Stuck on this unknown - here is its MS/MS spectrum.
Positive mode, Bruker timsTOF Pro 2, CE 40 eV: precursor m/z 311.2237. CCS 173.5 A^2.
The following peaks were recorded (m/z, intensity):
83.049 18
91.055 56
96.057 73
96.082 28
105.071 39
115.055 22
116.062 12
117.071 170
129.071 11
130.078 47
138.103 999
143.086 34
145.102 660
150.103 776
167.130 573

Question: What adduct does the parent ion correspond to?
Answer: [M+H]+
Question: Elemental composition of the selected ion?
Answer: C19H27N4+
Question: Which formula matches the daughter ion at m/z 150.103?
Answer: C8H12N3+
Question: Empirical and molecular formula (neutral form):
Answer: C19H26N4
Question: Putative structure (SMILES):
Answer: c1ccc2c(c1)CCCCC2NCc1nnc2n1CCCCC2
Question: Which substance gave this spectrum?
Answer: N-({5H,6H,7H,8H,9H-[1,2,4]triazolo[4,3-a]azepin-3-yl}methyl)-6,7,8,9-tetrahydro-5H-benzo[7]annulen-5-amine
